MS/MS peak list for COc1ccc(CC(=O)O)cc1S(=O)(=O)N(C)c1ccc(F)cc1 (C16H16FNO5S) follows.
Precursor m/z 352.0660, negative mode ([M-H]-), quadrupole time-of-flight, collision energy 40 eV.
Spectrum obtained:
s >30%: 105.0345 [C7H5O-], 168.9971, 185.0467
m 5-30%: 119.0498 [C8H7O-], 159.0671
w <5%: 121.0286 [C7H5O2-]
Collision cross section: 183.4
